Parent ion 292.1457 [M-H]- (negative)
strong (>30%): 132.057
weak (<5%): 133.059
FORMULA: C18H19N3O
SMILES: Cc1ccc(CCC(=O)Nc2nc3ccccc3[nH]2)c(C)c1
NAME: N-(1H-1,3-benzodiazol-2-yl)-3-(2,4-dimethylphenyl)propanamide
INSTRUMENT: Bruker timsTOF Pro 2
COLLISION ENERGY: 40 eV
CCS: 173.8
